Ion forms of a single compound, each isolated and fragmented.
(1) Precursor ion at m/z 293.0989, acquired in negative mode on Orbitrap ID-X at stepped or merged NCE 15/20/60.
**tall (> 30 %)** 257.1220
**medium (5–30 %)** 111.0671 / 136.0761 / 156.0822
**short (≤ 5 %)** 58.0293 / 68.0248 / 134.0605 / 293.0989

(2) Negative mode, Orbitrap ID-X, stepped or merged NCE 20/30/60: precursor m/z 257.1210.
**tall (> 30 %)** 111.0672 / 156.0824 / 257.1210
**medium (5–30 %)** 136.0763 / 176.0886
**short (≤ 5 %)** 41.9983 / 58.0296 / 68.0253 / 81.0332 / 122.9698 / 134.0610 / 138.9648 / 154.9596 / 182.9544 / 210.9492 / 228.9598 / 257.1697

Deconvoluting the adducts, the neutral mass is 258.1295 from 293.0989 as [M+Cl]-, 258.1283 from 257.1210 as [M-H]-.
Formula	C11H16F2N4O
Fragments	from the [M+Cl]- precursor, 257.1220 C11H15F2N4O-; 111.0671 C4H7N4-
Smiles	C(=O)(C1CCC(F)(F)CC1)N(C)Cc1ncn[nH]1
